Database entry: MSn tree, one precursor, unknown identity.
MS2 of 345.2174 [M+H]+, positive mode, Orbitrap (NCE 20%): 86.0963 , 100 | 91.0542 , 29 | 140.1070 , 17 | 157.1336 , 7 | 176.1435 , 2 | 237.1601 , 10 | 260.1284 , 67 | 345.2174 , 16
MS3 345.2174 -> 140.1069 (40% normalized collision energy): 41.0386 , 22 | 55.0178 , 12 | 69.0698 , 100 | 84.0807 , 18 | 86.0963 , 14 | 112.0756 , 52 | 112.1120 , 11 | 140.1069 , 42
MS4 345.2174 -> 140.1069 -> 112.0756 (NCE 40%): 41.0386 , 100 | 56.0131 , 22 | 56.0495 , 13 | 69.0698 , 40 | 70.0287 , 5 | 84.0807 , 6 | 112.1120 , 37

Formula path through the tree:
C20H29N2O3+ -(C12H15NO2)-> C8H14NO+ -(C2H4)-> C6H10NO+
formula	C20H28N2O3
smiles	C1(C(=O)NCCC(=O)N2CCCCC2)CC(OCc2ccccc2)C1
